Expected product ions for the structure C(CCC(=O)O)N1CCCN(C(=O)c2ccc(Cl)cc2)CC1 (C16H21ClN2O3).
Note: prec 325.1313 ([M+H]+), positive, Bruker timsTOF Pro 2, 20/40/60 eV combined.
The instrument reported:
**major (>30%)** 111.0005 [C6H4Cl+], 138.9961 [C7H4ClO+], 325.1320 [C16H22ClN2O3+]
**moderate (5-30%)** 196.0536 [C10H11ClNO+], 282.0900 [C14H17ClNO3+], 307.1221 [C16H20ClN2O2+]
**minor (<5%)** 75.0234 [C6H3+], 98.0608 [C5H8NO+], 126.0924 [C7H12NO+]
CCS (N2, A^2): 176.1
